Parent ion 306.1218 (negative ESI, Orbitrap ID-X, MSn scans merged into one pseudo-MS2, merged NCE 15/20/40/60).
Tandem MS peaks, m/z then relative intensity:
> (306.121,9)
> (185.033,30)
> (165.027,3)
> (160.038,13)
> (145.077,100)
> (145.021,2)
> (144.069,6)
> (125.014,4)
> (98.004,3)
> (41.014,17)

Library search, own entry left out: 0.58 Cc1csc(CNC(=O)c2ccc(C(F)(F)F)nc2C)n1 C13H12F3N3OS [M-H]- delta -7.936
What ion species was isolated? [M-H]-
Candidate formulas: C16H16F3N3 (-1.8 ppm), C11H22N3O5P (-2.1 ppm), C12H22ClN3O4 (-2.6 ppm), C13H17N5O4 (+3.3 ppm); 12 CHNOPSFCl formulas within 5 ppm
Which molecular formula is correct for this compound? C16H16F3N3
Propose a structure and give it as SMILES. Cc1cc(C)cc(NC(N)=Nc2ccccc2C(F)(F)F)c1
What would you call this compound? 1A-116
